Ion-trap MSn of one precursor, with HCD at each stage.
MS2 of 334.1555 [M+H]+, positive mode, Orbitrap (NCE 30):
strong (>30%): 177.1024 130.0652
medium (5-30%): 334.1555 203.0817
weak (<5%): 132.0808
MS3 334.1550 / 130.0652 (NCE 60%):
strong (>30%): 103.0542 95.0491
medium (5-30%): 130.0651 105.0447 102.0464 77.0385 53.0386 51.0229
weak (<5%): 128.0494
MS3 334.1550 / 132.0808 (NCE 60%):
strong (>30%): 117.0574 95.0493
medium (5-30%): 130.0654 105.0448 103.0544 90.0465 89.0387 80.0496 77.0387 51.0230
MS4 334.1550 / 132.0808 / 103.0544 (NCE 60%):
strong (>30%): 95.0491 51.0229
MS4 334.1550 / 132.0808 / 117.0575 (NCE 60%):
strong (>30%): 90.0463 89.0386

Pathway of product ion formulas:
C20H20N3O2+, minus C11H12N2O2 gives C9H8N+
C20H20N3O2+, minus C11H10N2O2 gives C9H10N+, minus CH3N gives C8H7+
C20H20N3O2+, minus C11H10N2O2 gives C9H10N+, minus CH3 gives C8H7N+
{"formula": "C20H19N3O2", "smiles": "CC(C)c1nc2cc(NC(=O)Cc3c[nH]c4ccccc34)ccc2o1"}
